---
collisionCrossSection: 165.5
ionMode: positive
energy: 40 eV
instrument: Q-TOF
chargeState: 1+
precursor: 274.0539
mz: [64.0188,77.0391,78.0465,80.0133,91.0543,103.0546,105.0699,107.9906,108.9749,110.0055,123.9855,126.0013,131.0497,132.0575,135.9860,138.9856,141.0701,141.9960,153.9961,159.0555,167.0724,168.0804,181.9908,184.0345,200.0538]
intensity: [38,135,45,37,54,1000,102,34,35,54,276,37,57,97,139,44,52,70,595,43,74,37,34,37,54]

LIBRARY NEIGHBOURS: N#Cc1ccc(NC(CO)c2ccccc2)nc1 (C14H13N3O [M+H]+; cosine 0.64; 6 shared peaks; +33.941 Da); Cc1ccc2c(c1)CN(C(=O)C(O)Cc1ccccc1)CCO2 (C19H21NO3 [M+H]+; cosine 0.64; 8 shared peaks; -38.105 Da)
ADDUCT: [M+H]+
FORMULA: C14H11NO3S
FRAGMENTS: 153.9961 C6H4NO2S+; 123.9855 C5H2NOS+; 103.0546 C8H7+
SMILES: c1(NC(=O)C2Cc3ccccc32)cc(C(=O)O)cs1
